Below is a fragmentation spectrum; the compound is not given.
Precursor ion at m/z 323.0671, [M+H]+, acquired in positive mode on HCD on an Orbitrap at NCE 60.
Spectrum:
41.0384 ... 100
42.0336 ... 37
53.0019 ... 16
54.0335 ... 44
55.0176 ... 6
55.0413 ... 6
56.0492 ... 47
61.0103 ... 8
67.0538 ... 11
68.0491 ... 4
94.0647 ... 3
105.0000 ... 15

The [M+H]+ assignment implies a neutral mass of 323.0671 - 1.0073 = 322.0598 Da.
Formula: C12H13F3N2O3S, -0.2 ppm, RDBE 6 (one of 43 candidates at 5 ppm).
Assigned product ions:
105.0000 C3H5O2S+, loss of C9H9F3N2O
61.0103 C2H5S+, loss of C10H9F3N2O3
56.0492 C3H6N+, loss of C9H8F3NO3S
55.0413 C3H5N+, loss of C9H9F3NO3S
55.0176 C3H3O+, loss of C9H11F3N2O2S
54.0335 C3H4N+, loss of C9H10F3NO3S
53.0019 C3HO+, loss of C9H13F3N2O2S
42.0336 C2H4N+, loss of C10H10F3NO3S
41.0384 C3H5+, loss of C9H9F3N2O3S
For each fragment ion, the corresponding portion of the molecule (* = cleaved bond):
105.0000 *S(=O)(=O)C1CC1
56.0492 *C1CN(*)C1
55.0413 *C1CN(*)C1
54.0335 *C1CN(*)C1
The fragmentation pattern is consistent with O=S(=O)(C1CC1)N1CC(Oc2ccnc(C(F)(F)F)c2)C1, formula C12H13F3N2O3S.
